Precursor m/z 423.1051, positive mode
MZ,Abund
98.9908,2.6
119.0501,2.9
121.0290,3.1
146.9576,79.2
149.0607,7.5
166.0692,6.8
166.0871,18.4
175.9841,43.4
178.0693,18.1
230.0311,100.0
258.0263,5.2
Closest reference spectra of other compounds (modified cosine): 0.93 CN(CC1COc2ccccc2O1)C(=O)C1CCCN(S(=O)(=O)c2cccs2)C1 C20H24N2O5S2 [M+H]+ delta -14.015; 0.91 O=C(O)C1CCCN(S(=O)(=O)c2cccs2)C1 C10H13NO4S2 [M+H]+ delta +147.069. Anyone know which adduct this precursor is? [M+H]+. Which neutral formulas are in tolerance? C19H22N2O5S2 (+1.9 ppm), C17H16F6N4S (-5.1 ppm), C15H18N8O3S2 (+8.3 ppm); 258 CHNOPSFCl formulas within 10 ppm. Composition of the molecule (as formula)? C19H22N2O5S2. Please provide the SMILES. O=C(NCC1COc2ccccc2O1)C1CCCN(S(=O)(=O)c2cccs2)C1. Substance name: N-[(2,3-dihydro-1,4-benzodioxin-2-yl)methyl]-1-(thiophene-2-sulfonyl)piperidine-3-carboxamide. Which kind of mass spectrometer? Bruker timsTOF Pro 2. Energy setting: 40 eV. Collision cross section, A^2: 189.3.
